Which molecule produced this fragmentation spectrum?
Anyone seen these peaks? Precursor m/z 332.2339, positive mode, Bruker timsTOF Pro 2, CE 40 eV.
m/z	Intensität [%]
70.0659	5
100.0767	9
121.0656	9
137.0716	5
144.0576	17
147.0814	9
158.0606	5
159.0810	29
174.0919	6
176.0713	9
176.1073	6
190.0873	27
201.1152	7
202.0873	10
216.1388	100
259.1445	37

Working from [M+H]+: M = 332.2339 - 1.0073 = 331.2266 Da.
Accurate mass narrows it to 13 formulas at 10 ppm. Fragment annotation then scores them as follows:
C19H29N3O2 +2.0 ppm, 100%
C9H27F2N9O2 +3.2 ppm, 77%
C14H30ClN7 +4.5 ppm, 97%
The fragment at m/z 100.0767 argues against C14H30ClN7, since only C19H29N3O2 gives a fit, namely C5H10NO+.
Top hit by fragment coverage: C19H29N3O2 [+2.0 ppm, RDBE 7]
With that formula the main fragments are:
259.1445 C15H19N2O2+, loss of C4H11N
216.1388 C14H18NO+, loss of C5H12N2O
202.0873 C12H12NO2+, loss of C7H18N2
190.0873 C11H12NO2+, loss of C8H18N2
159.0810 C11H11O+, loss of C8H19N3O
For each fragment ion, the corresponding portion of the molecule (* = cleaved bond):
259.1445 *C(=O)NC1CCN(C2CC2)C1c1cccc(OC)c1
216.1388 *C1CCN(C2CC2)C1c1cccc(OC)c1
Confirmed: COc1cccc(C2C(NC(=O)N(C)C(C)C)CCN2C2CC2)c1 (C19H29N3O2).
